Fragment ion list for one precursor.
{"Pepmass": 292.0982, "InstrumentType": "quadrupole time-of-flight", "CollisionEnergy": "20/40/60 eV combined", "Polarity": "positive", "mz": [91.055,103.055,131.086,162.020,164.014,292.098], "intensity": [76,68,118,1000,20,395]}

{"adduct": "[M+Na]+", "neutral_mass": "269.1086", "precursor_ion": "C13H19NNaO3S+", "fragments": "162.020 C3H9NNaO3S+, 131.086 C10H11+, 103.055 C8H7+, 91.055 C7H7+", "formula": "C13H19NO3S", "rdbe": "5", "groups": "methoxy; sulfonamide; benzene ring", "smiles": "COCCS(=O)(=O)NC1(c2ccccc2)CCC1"}
